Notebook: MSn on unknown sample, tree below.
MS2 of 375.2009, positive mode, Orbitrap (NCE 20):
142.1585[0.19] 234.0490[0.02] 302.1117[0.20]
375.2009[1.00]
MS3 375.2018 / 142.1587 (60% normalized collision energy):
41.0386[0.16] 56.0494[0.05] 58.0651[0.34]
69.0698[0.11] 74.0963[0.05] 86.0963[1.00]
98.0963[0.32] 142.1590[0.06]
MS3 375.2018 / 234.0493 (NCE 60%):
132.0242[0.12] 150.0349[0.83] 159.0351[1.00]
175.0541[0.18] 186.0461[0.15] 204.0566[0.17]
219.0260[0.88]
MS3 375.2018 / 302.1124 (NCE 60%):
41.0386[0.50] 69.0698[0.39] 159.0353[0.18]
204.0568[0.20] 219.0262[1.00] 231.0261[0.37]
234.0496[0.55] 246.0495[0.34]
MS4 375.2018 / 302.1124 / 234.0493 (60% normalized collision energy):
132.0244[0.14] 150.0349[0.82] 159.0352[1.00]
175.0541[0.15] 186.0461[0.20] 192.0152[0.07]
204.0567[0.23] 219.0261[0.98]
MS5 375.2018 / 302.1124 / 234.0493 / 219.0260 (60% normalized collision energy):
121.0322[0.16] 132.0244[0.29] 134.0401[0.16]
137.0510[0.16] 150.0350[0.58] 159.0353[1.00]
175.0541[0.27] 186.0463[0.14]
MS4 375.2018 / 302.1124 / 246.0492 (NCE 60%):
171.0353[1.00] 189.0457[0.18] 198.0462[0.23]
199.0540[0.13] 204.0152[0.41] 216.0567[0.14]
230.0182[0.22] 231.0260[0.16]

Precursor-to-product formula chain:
C20H28FN4S+, minus C11H8FN3S gives C9H20N+
C20H28FN4S+, minus C9H19N gives C11H9FN3S+
C20H28FN4S+, minus C4H11N gives C16H17FN3S+, minus C5H8 gives C11H9FN3S+, minus CH3 gives C10H6FN3S+
C20H28FN4S+, minus C4H11N gives C16H17FN3S+, minus C4H8 gives C12H9FN3S+
Adduct	[M+H]+
Formula	C20H27FN4S
Smiles	CCN(CC)CCCC(C)Nc1c(C#N)c(SC)nc2ccc(F)cc12
